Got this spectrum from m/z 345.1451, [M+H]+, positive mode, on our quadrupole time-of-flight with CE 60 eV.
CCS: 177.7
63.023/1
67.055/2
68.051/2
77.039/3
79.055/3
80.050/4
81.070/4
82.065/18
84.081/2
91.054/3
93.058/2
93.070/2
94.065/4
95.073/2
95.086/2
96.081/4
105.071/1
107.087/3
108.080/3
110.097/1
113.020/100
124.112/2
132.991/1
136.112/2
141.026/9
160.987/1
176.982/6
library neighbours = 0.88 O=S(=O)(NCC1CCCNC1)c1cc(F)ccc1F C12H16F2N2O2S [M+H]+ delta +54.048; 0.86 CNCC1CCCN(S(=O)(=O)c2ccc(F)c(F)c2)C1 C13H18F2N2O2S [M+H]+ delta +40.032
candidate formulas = C9H22FN6O5P (+1.4 ppm), C16H22F2N2O2S (+2.4 ppm), C12H21N6O4P (+4.7 ppm), C9H25N6O4PS (-5.0 ppm); 70 CHNOPSFCl formulas within 10 ppm
formula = C16H22F2N2O2S
precursor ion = C16H23F2N2O2S+
fragments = 176.982 C6H3F2O2S+, 113.020 C6H3F2+, 96.081 C6H10N+, 82.065 C5H8N+, 80.050 C5H6N+
diagnostic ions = 77.039 = phenyl
smiles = CC1(C)CNC1C1CCN(S(=O)(=O)c2cc(F)cc(F)c2)CC1
